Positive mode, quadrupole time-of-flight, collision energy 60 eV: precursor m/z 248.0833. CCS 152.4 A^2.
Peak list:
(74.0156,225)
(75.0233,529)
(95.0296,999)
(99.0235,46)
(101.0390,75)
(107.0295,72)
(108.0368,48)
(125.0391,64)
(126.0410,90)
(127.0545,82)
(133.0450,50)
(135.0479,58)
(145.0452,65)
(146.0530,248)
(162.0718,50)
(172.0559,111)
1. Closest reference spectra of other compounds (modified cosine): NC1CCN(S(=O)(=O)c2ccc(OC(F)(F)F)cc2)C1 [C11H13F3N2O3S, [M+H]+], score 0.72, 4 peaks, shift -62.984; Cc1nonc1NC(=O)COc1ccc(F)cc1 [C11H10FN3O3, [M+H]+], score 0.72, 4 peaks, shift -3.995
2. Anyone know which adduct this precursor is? [M+H]+
3. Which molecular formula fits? C12H10FN3O2
4. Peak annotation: 95.0296 C6H4F+, 75.0233 C6H3+
5. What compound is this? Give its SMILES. c1(-n2nnc(C(=O)O)c2C2CC2)cccc(F)c1
